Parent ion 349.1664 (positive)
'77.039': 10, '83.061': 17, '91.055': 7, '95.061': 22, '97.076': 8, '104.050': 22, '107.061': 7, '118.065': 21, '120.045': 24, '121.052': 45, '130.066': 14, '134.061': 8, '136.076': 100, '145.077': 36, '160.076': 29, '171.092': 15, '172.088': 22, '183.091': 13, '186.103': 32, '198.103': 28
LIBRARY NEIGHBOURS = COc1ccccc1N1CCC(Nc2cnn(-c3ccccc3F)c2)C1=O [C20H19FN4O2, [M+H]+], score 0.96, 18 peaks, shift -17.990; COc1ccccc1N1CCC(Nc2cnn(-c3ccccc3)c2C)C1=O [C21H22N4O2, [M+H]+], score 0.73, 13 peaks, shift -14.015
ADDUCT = [M+H]+
FORMULA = C20H20N4O2
FRAGMENTS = 198.103 C12H12N3+; 186.103 C11H12N3+; 172.088 C10H10N3+; 160.076 C10H10NO+; 145.077 C9H9N2+; 136.076 C8H10NO+; 120.045 C7H6NO+; 104.050 C7H6N+
RDBE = 13
GROUPS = lactam; methoxy; benzene ring; pyrazole
SMILES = COc1ccccc1N1CCC(Nc2cnn(-c3ccccc3)c2)C1=O
INSTRUMENT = Bruker timsTOF Pro 2
COLLISION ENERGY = 40 eV
CCS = 190.5
